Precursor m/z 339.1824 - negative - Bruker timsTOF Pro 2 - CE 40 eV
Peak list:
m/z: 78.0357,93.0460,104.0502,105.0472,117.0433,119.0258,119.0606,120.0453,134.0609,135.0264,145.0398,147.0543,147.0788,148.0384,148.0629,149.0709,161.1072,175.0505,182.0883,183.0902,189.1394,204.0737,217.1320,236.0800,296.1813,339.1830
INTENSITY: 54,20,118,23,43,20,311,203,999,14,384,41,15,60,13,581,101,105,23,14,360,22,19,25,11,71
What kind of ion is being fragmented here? [M-H]-
What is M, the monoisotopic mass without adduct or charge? 340.1899
Molecular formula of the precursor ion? C19H23N4O2-
Product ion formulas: 175.0505 C9H7N2O2-; 161.1072 C10H13N2-; 149.0709 C8H9N2O-; 145.0398 C8H5N2O-; 134.0609 C8H8NO-; 120.0453 C7H6NO-; 119.0606 C7H7N2-; 104.0502 C7H6N-
The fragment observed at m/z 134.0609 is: C8H8NO-
Loss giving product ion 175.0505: C10H16N2
What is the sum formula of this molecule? C19H24N4O2
Q: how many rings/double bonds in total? 10
Functional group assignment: urea, pyridine
Proposed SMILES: CC(C)CN(Cc1ccccn1)C(=O)Nc1cnc2c(c1)COCC2
Identify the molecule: 3-(2-methylpropyl)-1-{5H,7H,8H-pyrano[4,3-b]pyridin-3-yl}-3-[(pyridin-2-yl)methyl]urea
